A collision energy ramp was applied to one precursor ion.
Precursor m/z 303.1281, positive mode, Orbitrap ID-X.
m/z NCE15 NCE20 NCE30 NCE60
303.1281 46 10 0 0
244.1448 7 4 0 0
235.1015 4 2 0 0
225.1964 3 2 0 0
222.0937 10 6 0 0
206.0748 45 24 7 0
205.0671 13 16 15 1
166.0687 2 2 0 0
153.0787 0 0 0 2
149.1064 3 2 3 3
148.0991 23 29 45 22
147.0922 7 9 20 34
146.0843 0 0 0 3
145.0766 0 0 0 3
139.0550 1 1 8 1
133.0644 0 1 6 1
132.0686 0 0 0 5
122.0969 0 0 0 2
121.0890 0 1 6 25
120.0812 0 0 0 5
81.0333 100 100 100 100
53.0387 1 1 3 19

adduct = [M+H]+
fragments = 206.0748 C10H12N3S+, 148.0991 C9H12N2+, 147.0922 C9H11N2+, 121.0890 C8H11N+, 81.0333 C5H5O+, 53.0387 C4H5+
formula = C15H18N4OS
smiles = CN(C)c1ccc(C=NNC(=S)NCc2ccco2)cc1
